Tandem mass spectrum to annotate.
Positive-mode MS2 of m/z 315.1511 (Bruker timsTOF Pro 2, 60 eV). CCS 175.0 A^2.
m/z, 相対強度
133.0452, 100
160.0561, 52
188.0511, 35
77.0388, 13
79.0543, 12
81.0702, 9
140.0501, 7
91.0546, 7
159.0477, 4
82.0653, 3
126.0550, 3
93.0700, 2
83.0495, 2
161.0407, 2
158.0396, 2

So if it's [M+H]+, the molecule itself is 315.1511 - 1.0073 = 314.1438 Da.
10 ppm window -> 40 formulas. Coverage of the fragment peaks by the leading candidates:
C11H19FN8S +0.3 ppm, 94%
C9H21F2N6O2P +2.1 ppm, 91%
C18H19FN2O2 +2.4 ppm, 100%
C8H20F2N8OS -3.4 ppm, 86%
C11H16F2N8O +7.4 ppm, 81%
Checked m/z 126.0550 again - fits C6H8NO2+ under C18H19FN2O2, nothing fits under C11H19FN8S.
best_formula=C18H19FN2O2 ppm_error=+2.4 rdbe=10
Fragment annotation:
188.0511 C11H7FNO+, loss of C7H13NO
160.0561 C10H7FN+, loss of C8H13NO2
81.0702 C6H9+, loss of C12H11FN2O2
79.0543 C6H7+, loss of C12H13FN2O2
77.0388 C6H5+, loss of C12H15FN2O2; phenyl
Here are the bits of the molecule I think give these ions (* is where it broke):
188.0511 *C(=O)c1c[nH]cc1-c1ccc(F)cc1
160.0561 *c1c[nH]cc1-c1ccc(F)cc1
79.0543 *c1ccc(*)cc1
77.0388 *c1ccc(*)cc1
It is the C18H19FN2O2 compound drawn as O=C(c1c[nH]cc1-c1ccc(F)cc1)N1CCC2(CCOC2)C1.
